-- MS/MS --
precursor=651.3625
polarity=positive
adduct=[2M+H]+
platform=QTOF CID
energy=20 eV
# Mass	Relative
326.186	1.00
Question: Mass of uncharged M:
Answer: 325.1790
Question: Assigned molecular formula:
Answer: C19H23N3O2
Question: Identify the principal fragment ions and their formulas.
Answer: 326.186 C19H24N3O2+
